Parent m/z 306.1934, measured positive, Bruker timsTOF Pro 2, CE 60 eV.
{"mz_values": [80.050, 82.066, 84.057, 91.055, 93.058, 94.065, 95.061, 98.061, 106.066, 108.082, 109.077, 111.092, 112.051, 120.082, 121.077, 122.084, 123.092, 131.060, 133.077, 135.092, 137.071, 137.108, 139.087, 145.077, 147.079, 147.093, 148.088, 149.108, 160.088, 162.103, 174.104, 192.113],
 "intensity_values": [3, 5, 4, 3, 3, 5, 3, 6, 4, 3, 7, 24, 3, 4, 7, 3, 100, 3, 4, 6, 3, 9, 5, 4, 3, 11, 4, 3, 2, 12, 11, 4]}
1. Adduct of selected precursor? [M+H]+
2. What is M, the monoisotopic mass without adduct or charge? 305.1852
3. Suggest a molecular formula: C15H23N5O2
4. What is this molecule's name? (2R,3S)-N-[(5-ethyl-1,2,4-oxadiazol-3-yl)methyl]-2-(1,3,5-trimethyl-1H-pyrazol-4-yl)oxolan-3-amine
5. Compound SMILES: CCc1nc(CNC2CCOC2c2c(C)nn(C)c2C)no1
